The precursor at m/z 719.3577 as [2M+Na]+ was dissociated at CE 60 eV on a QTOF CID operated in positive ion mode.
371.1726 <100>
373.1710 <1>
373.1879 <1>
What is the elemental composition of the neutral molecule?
C22H24N2O2
Peak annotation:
371.1726 C22H24N2NaO2+
